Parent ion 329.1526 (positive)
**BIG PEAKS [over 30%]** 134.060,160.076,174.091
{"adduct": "[M]+", "formula": "C18H20FN3O2", "smiles": "COc1ccccc1N1CCC(NC(=O)Nc2cccc(F)c2)C1", "instrument": "Orbitrap ID-X", "collision_energy": "60% (normalized)"}
